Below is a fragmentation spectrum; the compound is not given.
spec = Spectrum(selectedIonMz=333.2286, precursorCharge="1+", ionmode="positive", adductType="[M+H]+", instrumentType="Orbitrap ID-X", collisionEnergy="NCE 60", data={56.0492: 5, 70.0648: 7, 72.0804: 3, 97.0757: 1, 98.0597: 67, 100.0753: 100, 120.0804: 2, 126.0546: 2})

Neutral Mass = 332.2212
Precursor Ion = C18H29N4O2+
Diagnostic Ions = 100.0753 = methylene-morpholinium
Formula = C18H28N4O2
Rdbe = 7
Groups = amide; tertiary amine; pyridine; piperazine; morpholine
Smiles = Cc1cccc(CCN2CCN(C(=O)CN3CCOCC3)CC2)n1
